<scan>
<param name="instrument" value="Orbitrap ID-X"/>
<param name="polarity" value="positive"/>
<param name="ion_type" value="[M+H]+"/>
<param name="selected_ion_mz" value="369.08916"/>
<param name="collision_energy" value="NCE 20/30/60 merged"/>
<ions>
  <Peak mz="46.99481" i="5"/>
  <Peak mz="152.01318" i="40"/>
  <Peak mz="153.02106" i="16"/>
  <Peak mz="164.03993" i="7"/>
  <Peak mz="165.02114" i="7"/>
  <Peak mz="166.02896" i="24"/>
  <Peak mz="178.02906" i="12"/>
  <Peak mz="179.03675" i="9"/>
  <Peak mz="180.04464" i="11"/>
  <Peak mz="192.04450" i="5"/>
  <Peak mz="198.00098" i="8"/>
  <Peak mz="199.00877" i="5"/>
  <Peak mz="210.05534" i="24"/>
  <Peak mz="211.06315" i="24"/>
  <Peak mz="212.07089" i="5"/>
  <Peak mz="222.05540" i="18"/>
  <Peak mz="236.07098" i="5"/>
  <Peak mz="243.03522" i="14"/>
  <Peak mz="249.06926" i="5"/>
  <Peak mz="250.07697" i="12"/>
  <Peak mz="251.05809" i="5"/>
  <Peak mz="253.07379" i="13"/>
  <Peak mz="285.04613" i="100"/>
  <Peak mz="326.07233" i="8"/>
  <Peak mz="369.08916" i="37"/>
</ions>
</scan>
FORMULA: C14H17ClN6O2S
SMILES: n1nc(SCC(=O)Nc2cc(Cl)ccc2N2CCOCC2)n(C)n1
NAME: N-[5-chloro-2-(morpholin-4-yl)phenyl]-2-[(1-methyl-1H-tetrazol-5-yl)sulfanyl]acetamide
